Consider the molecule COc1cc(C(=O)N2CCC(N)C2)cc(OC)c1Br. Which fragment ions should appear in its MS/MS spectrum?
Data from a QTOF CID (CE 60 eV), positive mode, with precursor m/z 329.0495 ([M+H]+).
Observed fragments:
strong (>30%): 154.9500 [C6H4Br+] 156.9293 169.9372 [C6H3BrO+] 184.9243 199.9476 [C7H5BrO2+]
medium (5-30%): 75.0233 76.0312 77.0391 [C6H5+] 78.0473 79.0547 93.0342 108.0576 [C7H8O+] 128.9354 146.9446 171.9527 [C6H5BrO+] 186.9764 [C7H8BrO+] 214.9715 [C8H8BrO2+]
weak (<5%): 182.9571 242.9652 [C9H8BrO3+]
Ion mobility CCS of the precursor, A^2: 169.3
